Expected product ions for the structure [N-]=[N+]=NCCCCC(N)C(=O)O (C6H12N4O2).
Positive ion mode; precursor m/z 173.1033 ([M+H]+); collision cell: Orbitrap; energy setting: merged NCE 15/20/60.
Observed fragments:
strong (>30%): 56.049 70.065 82.065
medium (5-30%): 55.054 72.081 84.081 99.092 100.076
weak (<5%): 41.039 67.042 68.049 173.104
